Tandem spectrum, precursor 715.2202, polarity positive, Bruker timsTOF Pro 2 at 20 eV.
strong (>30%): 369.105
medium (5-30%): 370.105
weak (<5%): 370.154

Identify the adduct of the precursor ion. [2M+Na]+. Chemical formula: C18H19FN2O2S.
